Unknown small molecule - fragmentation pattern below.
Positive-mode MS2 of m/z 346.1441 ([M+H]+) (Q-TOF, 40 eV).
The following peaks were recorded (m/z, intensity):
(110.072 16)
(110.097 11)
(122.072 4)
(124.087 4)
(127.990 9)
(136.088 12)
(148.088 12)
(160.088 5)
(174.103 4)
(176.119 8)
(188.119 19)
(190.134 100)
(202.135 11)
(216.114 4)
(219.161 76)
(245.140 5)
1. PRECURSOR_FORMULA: C17H21ClN5O+
2. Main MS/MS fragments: 219.161 C12H19N4+; 190.134 C11H16N3+; 188.119 C11H14N3+; 148.088 C8H10N3+; 136.088 C7H10N3+; 127.990 C5H3ClNO+; 110.097 C7H12N+; 110.072 C5H8N3+
3. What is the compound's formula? C17H20ClN5O
4. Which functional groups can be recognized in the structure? amide, pyrrolidine, aryl chloride
5. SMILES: O=C(c1cc(Cl)c[nH]1)N1CC(c2nc(C3CC3)n[nH]2)C(C2CC2)C1
6. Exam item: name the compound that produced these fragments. 5-[(3R,4R)-1-(4-chloro-1H-pyrrole-2-carbonyl)-4-cyclopropylpyrrolidin-3-yl]-3-cyclopropyl-1H-1,2,4-triazole
